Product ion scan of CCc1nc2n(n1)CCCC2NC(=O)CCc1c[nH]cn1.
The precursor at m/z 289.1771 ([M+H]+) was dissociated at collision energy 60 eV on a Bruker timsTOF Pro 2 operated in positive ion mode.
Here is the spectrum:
• 68.0497   3 [C4H6N+]
• 81.0452   100 [C4H5N2+]
• 83.0608   2 [C4H7N2+]
• 95.0609   37 [C5H7N2+]
• 123.0564   5 [C6H7N2O+]
• 150.1036   19 [C8H12N3+]
CCS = 164.2
